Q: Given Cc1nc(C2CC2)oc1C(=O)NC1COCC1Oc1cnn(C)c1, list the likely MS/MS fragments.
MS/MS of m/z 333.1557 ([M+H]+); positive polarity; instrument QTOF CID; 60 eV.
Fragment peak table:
69.0333 (2, C4H5O+), 80.0506 (6, C5H6N+), 93.0582 (6, C6H7N+), 94.0656 (100, C6H8N+), 99.0548 (4, C4H7N2O+), 109.0761 (4, C6H9N2+), 111.0558 (2, C5H7N2O+), 120.0450 (17, C7H6NO+), 122.0609 (32, C7H8NO+), 123.0500 (3), 123.0558 (4, C6H7N2O+), 124.0764 (6, C7H10NO+), 136.0657 (2), 137.0717 (37, C7H9N2O+), 150.0565 (11, C8H8NO2+), 165.0662 (3, C8H9N2O2+)
Collision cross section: 179.5
